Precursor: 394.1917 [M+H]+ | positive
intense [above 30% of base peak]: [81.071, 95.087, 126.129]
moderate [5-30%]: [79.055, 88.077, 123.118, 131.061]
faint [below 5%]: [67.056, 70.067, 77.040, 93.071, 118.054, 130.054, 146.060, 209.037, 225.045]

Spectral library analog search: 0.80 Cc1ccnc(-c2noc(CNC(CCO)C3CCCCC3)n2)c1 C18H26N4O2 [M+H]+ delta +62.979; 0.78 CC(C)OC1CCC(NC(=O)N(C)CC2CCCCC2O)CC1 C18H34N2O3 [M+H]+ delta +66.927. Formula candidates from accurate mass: C14H30ClF2N3O5 (+0.6 ppm), C17H32ClN3O3S (-2.2 ppm), C18H27N5O3S (+2.4 ppm), C24H28NO2P (-3.4 ppm), C18H27F4N3S (-4.5 ppm); 79 CHNOPSFCl formulas within 10 ppm. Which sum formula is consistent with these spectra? C18H27N5O3S. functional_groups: sulfone, alcohol, secondary amine, benzene ring. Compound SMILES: CS(=O)(=O)c1ccc(-n2nnnc2CNC(CCO)C2CCCCC2)cc1. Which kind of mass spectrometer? Bruker timsTOF Pro 2. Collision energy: 60 eV. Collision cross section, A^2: 203.6.
